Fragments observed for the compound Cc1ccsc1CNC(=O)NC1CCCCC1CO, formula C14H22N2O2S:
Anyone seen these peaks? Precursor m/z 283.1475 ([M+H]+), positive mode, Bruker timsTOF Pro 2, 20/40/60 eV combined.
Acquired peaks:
mz:67.0546 ab:11 "C5H7+"
mz:77.0386 ab:8 "C6H5+"
mz:95.0858 ab:49 "C7H11+"
mz:111.0265 ab:100 "C6H7S+"
mz:130.1230 ab:60 "C7H16NO+"
mz:156.1027 ab:5 "C8H14NO2+"
mz:185.1290 ab:12 "C9H17N2O2+"
mz:283.1482 ab:6 "C14H23N2O2S+"
Collision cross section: 164.7
